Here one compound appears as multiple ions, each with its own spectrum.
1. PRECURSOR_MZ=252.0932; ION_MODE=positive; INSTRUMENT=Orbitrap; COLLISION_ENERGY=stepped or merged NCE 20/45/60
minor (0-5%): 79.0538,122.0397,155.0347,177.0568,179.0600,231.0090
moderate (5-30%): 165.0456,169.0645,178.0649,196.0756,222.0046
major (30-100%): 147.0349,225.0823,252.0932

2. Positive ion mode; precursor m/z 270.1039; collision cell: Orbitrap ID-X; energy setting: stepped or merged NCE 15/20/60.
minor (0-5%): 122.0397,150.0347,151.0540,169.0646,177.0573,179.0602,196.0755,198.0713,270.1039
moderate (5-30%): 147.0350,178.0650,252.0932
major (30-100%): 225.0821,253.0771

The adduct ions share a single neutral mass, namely 269.0965 from 252.0932 as [M+H-H2O]+; 269.0966 from 270.1039 as [M+H]+.
- Identify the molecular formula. C15H12FN3O
- Assigned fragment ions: from the [M+H-H2O]+ precursor, 225.0823 C14H10FN2+; 178.0649 C13H8N+; 177.0568 C13H7N+; 147.0349 C8H4FN2+; 122.0397 C7H5FN+
- Annotation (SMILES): O=C1Nc2c(F)cccc2C(c2ccccc2)=NC1N
